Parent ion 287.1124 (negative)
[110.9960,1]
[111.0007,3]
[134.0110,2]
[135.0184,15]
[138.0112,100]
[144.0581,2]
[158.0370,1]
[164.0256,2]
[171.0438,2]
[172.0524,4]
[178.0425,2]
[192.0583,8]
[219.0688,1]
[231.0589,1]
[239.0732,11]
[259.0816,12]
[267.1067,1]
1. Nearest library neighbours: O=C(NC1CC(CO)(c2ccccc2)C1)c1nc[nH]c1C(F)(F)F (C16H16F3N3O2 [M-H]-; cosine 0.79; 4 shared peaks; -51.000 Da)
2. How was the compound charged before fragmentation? [M-H]-
3. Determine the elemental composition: C12H15F3N4O
4. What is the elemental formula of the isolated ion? C12H14F3N4O-
5. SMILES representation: O=C(NC1CCN(C2CC2)C1)c1nc[nH]c1C(F)(F)F
6. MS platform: Bruker timsTOF Pro 2
7. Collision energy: 40 eV
8. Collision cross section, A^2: 168.7
